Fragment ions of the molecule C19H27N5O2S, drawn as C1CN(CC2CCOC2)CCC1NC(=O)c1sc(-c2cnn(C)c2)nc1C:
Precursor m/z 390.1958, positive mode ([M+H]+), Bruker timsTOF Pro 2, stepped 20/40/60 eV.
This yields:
> 30 %: m/z 178.044 206.039 390.197
5–30 %: m/z 98.097 137.018
≤ 5 %: m/z 70.996
CCS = 201.4
